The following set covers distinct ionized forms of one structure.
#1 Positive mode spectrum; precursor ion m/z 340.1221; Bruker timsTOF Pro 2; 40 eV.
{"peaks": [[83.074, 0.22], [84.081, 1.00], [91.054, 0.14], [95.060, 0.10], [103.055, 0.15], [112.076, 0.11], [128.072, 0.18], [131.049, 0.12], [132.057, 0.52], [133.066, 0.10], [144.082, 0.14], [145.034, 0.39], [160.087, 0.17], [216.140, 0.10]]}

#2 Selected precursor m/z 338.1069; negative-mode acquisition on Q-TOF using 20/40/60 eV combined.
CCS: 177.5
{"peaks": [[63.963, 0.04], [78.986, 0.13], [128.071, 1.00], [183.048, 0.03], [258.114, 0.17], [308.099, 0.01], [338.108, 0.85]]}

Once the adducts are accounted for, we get 339.1148 from 340.1221 as [M+H]+; 339.1142 from 338.1069 as [M-H]-.
1. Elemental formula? C16H21NO5S
2. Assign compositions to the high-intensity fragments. from the [M-H]- precursor, 258.114 C15H16NO3-, 128.071 C6H10NO2-, 78.986 CH3O2S-, 63.963 O2S-
3. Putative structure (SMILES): CC1(C(=O)O)CCN(C(=O)C(Cc2ccccc2)S(C)(=O)=O)C1
4. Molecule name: 1-(2-methanesulfonyl-3-phenylpropanoyl)-3-methylpyrrolidine-3-carboxylic acid
